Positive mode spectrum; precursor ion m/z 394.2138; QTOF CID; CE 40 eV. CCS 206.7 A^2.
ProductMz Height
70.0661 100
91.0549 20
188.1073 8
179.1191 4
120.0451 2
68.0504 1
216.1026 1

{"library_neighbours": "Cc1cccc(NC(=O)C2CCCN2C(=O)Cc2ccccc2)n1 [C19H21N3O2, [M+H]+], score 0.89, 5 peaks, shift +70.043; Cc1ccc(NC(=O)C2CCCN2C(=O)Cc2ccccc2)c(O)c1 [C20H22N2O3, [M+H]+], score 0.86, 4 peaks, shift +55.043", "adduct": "[M+H]+", "neutral_mass": "393.2052", "candidate_formulas": "C23H27N3O3 (+3.3 ppm), C10H29F2N9O3S (-4.3 ppm), C15H31N5O5S (+4.9 ppm); 61 CHNOPSFCl formulas within 10 ppm", "formula": "C23H27N3O3", "fragments": "188.1073 C12H14NO+, 179.1191 C10H15N2O+, 91.0549 C7H7+, 70.0661 C4H8N+", "smiles": "CC(C)NC(=O)c1ccc(NC(=O)C2CCCN2C(=O)Cc2ccccc2)cc1"}
